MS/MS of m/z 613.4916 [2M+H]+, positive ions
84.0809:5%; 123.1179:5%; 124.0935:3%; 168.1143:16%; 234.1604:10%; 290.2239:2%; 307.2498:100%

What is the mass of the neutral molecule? 306.2420
Formula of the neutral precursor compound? C17H30N4O
Fragmentation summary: 307.2498 C17H31N4O+; 234.1604 C13H20N3O+; 168.1143 C8H14N3O+; 123.1179 C9H15+; 84.0809 C5H10N+
Propose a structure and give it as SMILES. Cc1n[nH]c(C)c1C(C)C(=O)NC1CC(C)(C)NC(C)(C)C1
MS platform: Bruker timsTOF Pro 2
CE: stepped 20/40/60 eV
CCS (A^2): 256.0
